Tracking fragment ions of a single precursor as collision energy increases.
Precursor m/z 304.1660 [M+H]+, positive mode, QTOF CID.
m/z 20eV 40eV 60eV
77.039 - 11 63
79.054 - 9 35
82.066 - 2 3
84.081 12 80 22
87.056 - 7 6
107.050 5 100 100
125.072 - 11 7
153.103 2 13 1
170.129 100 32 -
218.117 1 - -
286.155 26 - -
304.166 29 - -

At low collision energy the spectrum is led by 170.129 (C8H16N3O+); at high energy, 107.050 (C7H7O+) takes over.
Assign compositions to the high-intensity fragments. 286.155 C16H20N3O2+; 170.129 C8H16N3O+; 153.103 C8H13N2O+; 125.072 C6H9N2O+; 107.050 C7H7O+; 84.081 C5H10N+; 79.054 C6H7+; 77.039 C6H5+. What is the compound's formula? C16H21N3O3. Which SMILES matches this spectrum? O=C(Cc1ccccc1O)N1CCC(N2CCNC2=O)CC1.
